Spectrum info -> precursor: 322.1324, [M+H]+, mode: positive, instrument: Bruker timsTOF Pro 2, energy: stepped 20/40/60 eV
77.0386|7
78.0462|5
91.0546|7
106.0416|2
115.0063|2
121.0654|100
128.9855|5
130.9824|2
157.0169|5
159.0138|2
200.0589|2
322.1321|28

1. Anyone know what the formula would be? C16H20ClN3O2
2. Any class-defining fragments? 121.0654 = methoxybenzyl; 91.0546 = benzyl/tropylium; 77.0386 = phenyl
3. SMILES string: c1nn(CC)c(C(=O)N(CC)Cc2ccc(OC)cc2)c1Cl
